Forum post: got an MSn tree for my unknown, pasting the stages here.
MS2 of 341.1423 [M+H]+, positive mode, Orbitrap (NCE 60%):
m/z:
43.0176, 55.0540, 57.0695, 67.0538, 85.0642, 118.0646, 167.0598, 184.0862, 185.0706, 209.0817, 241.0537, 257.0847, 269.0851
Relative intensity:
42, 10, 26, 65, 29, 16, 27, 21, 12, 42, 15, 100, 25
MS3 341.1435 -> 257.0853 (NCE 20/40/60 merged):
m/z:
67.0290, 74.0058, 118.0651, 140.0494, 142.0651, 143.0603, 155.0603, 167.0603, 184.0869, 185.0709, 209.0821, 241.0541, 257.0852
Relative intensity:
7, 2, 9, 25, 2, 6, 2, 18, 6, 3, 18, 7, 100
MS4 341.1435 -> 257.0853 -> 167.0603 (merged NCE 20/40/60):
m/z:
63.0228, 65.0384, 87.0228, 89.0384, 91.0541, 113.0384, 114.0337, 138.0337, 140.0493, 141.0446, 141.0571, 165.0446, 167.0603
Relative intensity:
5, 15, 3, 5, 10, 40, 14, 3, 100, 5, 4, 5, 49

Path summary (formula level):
C18H21N4OS+ -(C5H8O)-> C13H13N4S+
What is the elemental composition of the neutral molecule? C18H20N4OS
Compound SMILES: CSc1nc(NCC2CCCO2)c(C#N)c(-c2ccc(C)cc2)n1
